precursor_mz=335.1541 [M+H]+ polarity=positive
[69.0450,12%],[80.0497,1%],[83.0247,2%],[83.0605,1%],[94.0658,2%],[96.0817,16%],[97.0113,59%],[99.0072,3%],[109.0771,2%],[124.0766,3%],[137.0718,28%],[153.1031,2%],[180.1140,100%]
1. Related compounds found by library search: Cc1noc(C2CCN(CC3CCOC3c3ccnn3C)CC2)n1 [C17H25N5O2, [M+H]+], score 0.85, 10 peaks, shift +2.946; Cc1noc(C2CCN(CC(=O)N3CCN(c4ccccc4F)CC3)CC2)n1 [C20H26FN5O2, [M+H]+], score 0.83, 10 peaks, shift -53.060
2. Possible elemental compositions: C16H28ClO3P (+1.1 ppm), C16H22N4O2S (+1.4 ppm), C13H20F6N2O (-3.5 ppm), C13H20F2N4O4 (+4.7 ppm), C13H24Cl2N6 (+8.6 ppm); 53 CHNOPSFCl formulas within 10 ppm
3. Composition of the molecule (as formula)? C16H22N4O2S
4. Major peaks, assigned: 180.1140 C9H14N3O+; 137.0718 C7H9N2O+; 97.0113 C5H5S+; 96.0817 C6H10N+; 69.0450 C3H5N2+
5. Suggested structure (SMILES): Cc1noc(C2CCN(CC(=O)N(C)Cc3cccs3)CC2)n1
6. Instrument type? Bruker timsTOF Pro 2
7. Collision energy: 40 eV
8. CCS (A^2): 183.2
